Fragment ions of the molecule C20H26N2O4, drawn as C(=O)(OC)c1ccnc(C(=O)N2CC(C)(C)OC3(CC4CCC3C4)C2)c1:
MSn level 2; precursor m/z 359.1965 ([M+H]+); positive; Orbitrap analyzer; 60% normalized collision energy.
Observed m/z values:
55.0543:112[C4H7+] 67.0543:113[C5H7+] 78.0339:281[C5H4N+] 79.0542:458[C6H7+] 81.0699:69[C6H9+] 84.0808:73[C5H10N+] 90.0339:96[C6H4N+] 96.0445:59[C5H6NO+] 105.0448:92[C6H5N2+] 106.0288:999[C6H4NO+] 107.0856:120[C8H11+] 108.0445:81[C6H6NO+] 125.0962:137[C8H13O+] 136.0394:71[C7H6NO2+] 164.0344:65[C8H6NO3+] 189.1024:82[C11H13N2O+]
